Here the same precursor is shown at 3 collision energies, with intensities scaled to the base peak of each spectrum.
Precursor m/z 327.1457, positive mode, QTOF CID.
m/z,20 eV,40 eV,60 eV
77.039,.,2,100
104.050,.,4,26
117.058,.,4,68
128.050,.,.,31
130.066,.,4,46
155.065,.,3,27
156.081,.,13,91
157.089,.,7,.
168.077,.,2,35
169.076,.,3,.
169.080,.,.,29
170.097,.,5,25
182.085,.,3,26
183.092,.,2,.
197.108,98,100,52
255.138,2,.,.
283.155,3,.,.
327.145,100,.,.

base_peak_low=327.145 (C17H19N4O3+); base_peak_high=77.039 (C6H5+)
adduct	[M+H]+
fragments	197.108 C13H13N2+, 182.085 C12H10N2+, 104.050 C7H6N+, 77.039 C6H5+
formula	C17H18N4O3
smiles	COCc1nn(Cc2nn(-c3ccccc3)c3c2CCC3)c(=O)o1
